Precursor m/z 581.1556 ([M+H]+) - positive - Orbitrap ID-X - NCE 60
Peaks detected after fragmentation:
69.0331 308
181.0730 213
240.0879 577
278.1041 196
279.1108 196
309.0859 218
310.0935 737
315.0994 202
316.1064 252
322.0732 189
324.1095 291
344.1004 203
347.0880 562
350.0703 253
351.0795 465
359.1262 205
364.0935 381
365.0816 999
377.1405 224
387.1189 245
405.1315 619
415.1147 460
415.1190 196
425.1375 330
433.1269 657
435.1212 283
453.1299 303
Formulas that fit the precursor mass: C23H26FN6O9P (+0.1 ppm), C18H30F2N4O13S (-2.6 ppm), C30H29FN2O5S2 (-3.2 ppm), C15H27F3N10O7S2 (+4.4 ppm); 418 CHNOPSFCl formulas within 5 ppm
Suggest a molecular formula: C23H26FN6O9P
Major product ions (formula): 435.1212 C21H16FN6O4+, 322.0732 C16H9FN5O2+, 69.0331 C4H5O+
Ontology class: Aniline and substituted anilines
Write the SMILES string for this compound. COc1cc(Nc2ncc(F)c(Nc3ccc4c(n3)N(COP(=O)(O)O)C(=O)C(C)(C)O4)n2)cc(OC)c1OC
Name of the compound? Fostamatinib
